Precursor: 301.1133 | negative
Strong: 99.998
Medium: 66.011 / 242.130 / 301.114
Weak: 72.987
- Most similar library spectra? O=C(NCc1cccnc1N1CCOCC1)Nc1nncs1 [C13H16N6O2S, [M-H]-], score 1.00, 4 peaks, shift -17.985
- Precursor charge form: [M-H]-
- Best-fit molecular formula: C15H18N4OS
- Looking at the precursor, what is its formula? C15H17N4OS-
- Top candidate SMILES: O=C(Nc1nncs1)NC(c1ccccc1)C1CCCC1
- Instrument: Bruker timsTOF Pro 2
- Which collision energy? stepped 20/40/60 eV
- CCS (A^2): 178.5
